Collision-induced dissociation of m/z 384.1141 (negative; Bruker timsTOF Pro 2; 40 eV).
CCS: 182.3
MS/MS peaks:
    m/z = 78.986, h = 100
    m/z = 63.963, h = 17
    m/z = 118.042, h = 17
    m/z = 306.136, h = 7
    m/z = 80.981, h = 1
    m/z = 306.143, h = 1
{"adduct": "[M-H]-", "formula": "C18H19N5O3S", "smiles": "CS(=O)(=O)N1Cc2ccccc2CC1C(=O)NCc1nnc2ccccn12", "name": "2-methanesulfonyl-N-({[1,2,4]triazolo[4,3-a]pyridin-3-yl}methyl)-1,2,3,4-tetrahydroisoquinoline-3-carboxamide"}
